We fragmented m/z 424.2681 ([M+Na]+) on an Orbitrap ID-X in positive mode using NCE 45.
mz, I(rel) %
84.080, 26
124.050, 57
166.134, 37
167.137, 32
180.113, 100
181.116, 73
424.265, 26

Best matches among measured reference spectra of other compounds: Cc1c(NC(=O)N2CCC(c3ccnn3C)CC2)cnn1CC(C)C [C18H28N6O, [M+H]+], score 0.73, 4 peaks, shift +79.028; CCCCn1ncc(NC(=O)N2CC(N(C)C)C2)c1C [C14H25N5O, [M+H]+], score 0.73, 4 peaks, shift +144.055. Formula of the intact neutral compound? C22H35N5O2. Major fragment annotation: 84.080 C5H10N+. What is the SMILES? N(Cc1cc(C)nc(N2CCCCC2)n1)(CC(C)C)C(=O)C1CCN(C)C(=O)C1.
